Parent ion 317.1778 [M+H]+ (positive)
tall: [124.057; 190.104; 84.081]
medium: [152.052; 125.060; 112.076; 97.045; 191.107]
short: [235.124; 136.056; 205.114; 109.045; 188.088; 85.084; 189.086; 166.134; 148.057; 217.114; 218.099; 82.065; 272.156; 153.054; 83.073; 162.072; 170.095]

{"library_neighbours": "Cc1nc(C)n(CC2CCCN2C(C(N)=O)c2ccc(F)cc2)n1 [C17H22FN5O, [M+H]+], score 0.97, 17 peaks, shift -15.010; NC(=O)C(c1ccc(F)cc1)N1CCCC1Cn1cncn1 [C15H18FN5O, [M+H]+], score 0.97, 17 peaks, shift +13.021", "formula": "C17H21FN4O", "precursor_ion": "C17H22FN4O+", "fragments": "235.124 C13H16FN2O+, 190.104 C12H13FN+, 152.052 C8H7FNO+, 136.056 C8H7FN+, 124.057 C7H7FN+, 112.076 C6H10NO+, 97.045 C6H6F+, 84.081 C5H10N+", "smiles": "Cc1cnn(CC2CCCN2C(C(N)=O)c2ccc(F)cc2)c1", "instrument": "Bruker timsTOF Pro 2", "collision_energy": "40 eV", "ccs": "171.8"}
